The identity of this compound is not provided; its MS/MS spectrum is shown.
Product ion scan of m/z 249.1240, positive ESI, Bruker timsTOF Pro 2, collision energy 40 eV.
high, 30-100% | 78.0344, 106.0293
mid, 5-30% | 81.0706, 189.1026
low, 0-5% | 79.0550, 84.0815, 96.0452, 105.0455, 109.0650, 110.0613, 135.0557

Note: [M+H]+ assumed; M = 249.1240 - 1.0073 = 248.1167 Da.
11 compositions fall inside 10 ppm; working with C13H16N2O3 (+2.5 ppm; RDBE 7).
Product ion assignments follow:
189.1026 C11H13N2O+, loss of acetic acid (C2H4O2)
106.0293 C6H4NO+, loss of C7H13NO2
84.0815 C5H10N+, loss of C8H7NO3; tetrahydropyridinium (piperidine type)
81.0706 C6H9+, loss of C7H8N2O3
78.0344 C5H4N+, loss of C8H13NO3
Substructure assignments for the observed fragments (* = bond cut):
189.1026 *C1CCCCN1C(=O)c1ccccn1
106.0293 *C(=O)c1ccccn1
84.0815 *C1CCCCN1*
78.0344 *c1ccccn1
Structure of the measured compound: 2-[1-(pyridine-2-carbonyl)piperidin-2-yl]acetic acid, C13H16N2O3, O=C(O)CC1CCCCN1C(=O)c1ccccn1.
